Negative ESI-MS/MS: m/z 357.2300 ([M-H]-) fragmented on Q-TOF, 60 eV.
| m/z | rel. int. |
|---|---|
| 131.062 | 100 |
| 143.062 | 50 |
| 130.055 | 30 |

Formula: C20H30N4O2
Smiles: CCC(C)(CNC(=O)CCCc1nc2ccccc2[nH]1)N1CCOCC1
